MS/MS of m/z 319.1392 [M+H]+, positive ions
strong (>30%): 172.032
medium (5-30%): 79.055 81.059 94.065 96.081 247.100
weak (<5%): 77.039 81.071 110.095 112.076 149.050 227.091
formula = C13H17F3N4O2
precursor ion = C13H18F3N4O2+
groups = methoxy; urea; pyrazole; trifluoromethyl
smiles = Cn1cc(NC(=O)N2CC=C(COC)CC2)c(C(F)(F)F)n1
instrument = Bruker timsTOF Pro 2
collision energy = 40 eV
